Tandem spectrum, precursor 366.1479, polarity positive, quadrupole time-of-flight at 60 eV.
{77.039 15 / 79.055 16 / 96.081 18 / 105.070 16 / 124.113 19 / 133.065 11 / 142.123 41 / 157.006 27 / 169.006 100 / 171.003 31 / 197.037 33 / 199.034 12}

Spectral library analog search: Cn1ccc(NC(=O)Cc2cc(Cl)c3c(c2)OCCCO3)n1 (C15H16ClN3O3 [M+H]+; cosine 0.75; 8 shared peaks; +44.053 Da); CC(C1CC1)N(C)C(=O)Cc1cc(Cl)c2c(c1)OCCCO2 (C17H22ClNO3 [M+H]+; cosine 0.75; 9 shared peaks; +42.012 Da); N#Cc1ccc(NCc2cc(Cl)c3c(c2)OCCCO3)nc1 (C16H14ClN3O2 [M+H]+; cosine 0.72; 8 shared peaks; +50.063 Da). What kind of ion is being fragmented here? [M+H]+. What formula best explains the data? C19H24ClNO4. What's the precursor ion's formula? C19H25ClNO4+. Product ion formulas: 197.037 C10H10ClO2+, 169.006 C8H6ClO2+, 157.006 C7H6ClO2+, 142.123 C8H16NO+, 124.113 C8H14N+. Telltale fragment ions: 77.039 = phenyl. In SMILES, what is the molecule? O=C(Cc1cc(Cl)c2c(c1)OCCCO2)N1CCCC2COCCC21. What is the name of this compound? 2-(9-chloro-3,4-dihydro-2H-1,5-benzodioxepin-7-yl)-1-{octahydro-1H-pyrano[4,3-b]pyridin-1-yl}ethan-1-one.
